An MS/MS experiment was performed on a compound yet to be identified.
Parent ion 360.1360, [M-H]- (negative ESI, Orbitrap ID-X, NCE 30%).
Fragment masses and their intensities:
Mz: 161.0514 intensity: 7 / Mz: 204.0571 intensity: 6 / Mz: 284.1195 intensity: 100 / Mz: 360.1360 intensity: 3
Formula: C18H20FN3O4
Smiles: COCC1(C(=O)O)CCN(C(=O)c2cc(-c3ccc(F)cc3)n[nH]2)CC1
